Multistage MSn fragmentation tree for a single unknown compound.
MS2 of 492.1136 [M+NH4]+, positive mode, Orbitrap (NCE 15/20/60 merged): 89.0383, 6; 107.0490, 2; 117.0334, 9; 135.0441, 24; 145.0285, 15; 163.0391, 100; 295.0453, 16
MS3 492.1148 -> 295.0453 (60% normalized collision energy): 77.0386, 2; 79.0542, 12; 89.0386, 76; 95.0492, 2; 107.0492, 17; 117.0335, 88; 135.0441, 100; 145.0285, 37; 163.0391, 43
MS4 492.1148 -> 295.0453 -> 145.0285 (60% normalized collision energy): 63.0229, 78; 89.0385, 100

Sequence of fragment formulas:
C22H22NO12+ -(C9H11NO4)-> C13H11O8+ -(C4H6O6)-> C9H5O2+
Formula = C22H18O12
Class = Organic acids and derivatives > Carboxylic acids and derivatives > Tetracarboxylic acids and derivatives
Np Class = Shikimates and Phenylpropanoids > Phenylpropanoids (C6-C3)
Smiles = c1(C=CC(=O)OC(C(=O)O)C(OC(=O)C=Cc2ccc(O)c(O)c2)C(=O)O)ccc(O)c(O)c1
Name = Chicoric acid
